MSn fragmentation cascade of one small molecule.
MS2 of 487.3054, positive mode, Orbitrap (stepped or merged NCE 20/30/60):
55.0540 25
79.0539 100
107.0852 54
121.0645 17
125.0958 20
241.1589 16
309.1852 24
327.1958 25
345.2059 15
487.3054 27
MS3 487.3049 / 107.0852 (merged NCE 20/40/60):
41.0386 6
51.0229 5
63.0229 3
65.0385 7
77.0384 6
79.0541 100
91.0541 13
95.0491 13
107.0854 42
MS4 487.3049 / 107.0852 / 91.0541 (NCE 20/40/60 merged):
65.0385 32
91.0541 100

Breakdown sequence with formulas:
C29H43O6+, minus C21H32O6 gives C8H11+, minus CH4 gives C7H7+
1. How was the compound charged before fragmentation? [M+H]+
2. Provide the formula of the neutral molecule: C29H42O6
3. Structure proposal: CC12CCC(=O)C=C1CCC1C2C(O)CC2(C)C1CCC2(O)C(=O)COC(=O)CCC1CCCC1
4. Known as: Hydrocortisone cypionate
